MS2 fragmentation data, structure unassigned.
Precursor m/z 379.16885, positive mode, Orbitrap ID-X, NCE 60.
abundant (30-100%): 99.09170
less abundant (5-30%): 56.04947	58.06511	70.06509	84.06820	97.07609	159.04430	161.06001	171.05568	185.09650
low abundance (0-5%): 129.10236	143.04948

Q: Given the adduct [M+H]+, what is the neutral mass? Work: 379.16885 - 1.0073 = 378.1616 Da.
50 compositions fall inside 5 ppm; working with C19H26N2O4S (+0.6 ppm; RDBE 8).
Working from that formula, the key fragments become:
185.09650 C13H13O+, loss of C6H14N2O3S
99.09170 C5H11N2+, loss of C14H16O4S
97.07609 C5H9N2+, loss of C14H18O4S
84.06820 C4H8N2+, loss of C15H19O4S
70.06509 C4H8N+, loss of C15H19NO4S
58.06511 C3H8N+, loss of C16H19NO4S
56.04947 C3H6N+, loss of C16H21NO4S
Assign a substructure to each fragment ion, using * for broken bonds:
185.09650 *c1ccc2cc(OCCC)ccc2c1
99.09170 *CN1CCN(*)CC1
97.07609 *CN1CCN(*)CC1
84.06820 *N1CCN(*)CC1
These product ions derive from CCCOc1ccc2cc(S(=O)(=O)N3CCN(CCO)CC3)ccc2c1, molecular formula C19H26N2O4S.
A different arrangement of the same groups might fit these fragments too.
